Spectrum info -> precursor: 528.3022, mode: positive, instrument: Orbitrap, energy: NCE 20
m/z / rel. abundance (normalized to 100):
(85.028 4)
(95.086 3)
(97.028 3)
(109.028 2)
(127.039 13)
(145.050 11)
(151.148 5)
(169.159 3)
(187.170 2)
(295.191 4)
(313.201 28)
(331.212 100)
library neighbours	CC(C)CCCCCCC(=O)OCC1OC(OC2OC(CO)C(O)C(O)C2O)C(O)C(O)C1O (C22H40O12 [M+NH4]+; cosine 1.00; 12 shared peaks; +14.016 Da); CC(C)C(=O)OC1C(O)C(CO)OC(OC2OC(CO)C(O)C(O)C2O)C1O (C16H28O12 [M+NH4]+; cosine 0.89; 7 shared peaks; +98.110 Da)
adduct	[M+NH4]+
formula	C23H42O12
fragments	331.212 C17H31O6+; 313.201 C17H29O5+; 127.039 C6H7O3+
class	Lipids and lipid-like molecules / Saccharolipids
smiles	CC(C)CCCCCCCC(=O)OCC1OC(OC2OC(CO)C(O)C(O)C2O)C(O)C(O)C1O
